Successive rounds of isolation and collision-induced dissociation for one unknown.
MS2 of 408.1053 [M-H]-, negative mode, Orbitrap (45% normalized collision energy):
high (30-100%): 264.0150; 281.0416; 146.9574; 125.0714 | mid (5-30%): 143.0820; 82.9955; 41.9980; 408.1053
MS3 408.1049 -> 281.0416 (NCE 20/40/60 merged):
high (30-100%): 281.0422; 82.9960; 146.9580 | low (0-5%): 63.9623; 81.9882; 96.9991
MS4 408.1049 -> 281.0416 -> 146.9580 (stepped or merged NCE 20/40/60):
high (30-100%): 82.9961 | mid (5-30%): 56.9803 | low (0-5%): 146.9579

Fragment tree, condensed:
C18H22N3O4S2- -(C6H9NO2)-> C12H13N2O2S2- -(C8H10N2)-> C4H3O2S2-
formula	C18H23N3O4S2
smiles	CC(NC(=O)CCCCC(N)=O)c1ccccc1NS(=O)(=O)c1cccs1
